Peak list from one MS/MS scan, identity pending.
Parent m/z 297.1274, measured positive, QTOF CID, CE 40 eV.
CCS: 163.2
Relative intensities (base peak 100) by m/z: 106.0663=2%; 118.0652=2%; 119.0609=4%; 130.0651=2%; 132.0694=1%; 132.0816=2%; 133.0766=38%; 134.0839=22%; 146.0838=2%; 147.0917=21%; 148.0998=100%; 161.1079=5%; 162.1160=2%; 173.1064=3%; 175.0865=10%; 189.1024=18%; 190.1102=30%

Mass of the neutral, [M+H]+ basis: 297.1274 - 1.0073 = 296.1201 Da
formula_candidates=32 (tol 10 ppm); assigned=C14H20N2O3S; error=+2.2 ppm; rdbe=6
Assigned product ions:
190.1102 C11H14N2O+, loss of C3H7O2S
189.1024 C11H13N2O+, loss of C3H8O2S
175.0865 C10H11N2O+, loss of C4H10O2S
161.1079 C10H13N2+, loss of C4H8O3S
148.0998 C9H12N2+, loss of C5H9O3S
147.0917 C9H11N2+, loss of C5H10O3S
134.0839 C8H10N2+, loss of C6H11O3S
133.0766 C8H9N2+, loss of C6H12O3S
119.0609 C7H7N2+, loss of C7H14O3S
Output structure CCCS(=O)(=O)CC(=O)N1CCN(C)c2ccccc21, formula C14H20N2O3S.
